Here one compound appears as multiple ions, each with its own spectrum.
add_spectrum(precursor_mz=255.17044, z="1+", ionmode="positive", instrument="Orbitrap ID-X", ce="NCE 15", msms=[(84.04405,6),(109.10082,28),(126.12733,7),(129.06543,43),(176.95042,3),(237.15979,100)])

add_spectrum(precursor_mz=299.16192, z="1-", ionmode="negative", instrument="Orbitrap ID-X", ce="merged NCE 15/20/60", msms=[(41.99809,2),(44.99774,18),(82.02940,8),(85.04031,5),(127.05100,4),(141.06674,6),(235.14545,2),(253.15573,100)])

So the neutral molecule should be 254.1632 from 255.17044 as [M+H]+, 254.1637 from 299.16192 as [M+HCOO]-.
formula	C13H22N2O3
fragments	from the [M+H]+ precursor, 237.15979 C13H21N2O2+, 129.06543 C5H9N2O2+, 126.12733 C8H16N+, 109.10082 C8H13+, 84.04405 C4H6NO+
smiles	CC1CCCC(O)(CNC(=O)C2CCC(=O)N2)C1
